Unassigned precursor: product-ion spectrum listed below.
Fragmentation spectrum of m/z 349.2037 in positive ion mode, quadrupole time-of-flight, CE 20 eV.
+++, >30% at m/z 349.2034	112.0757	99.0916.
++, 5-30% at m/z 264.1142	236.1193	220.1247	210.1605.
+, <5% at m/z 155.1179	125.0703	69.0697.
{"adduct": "[M+H]+", "formula": "C18H25FN4O2", "groups": "amide, tertiary amine, urea, benzene ring, piperidine, piperazine, aryl fluoride", "smiles": "O=C(CN1CCN(C(=O)N2CCCCC2)CC1)Nc1ccc(F)cc1"}
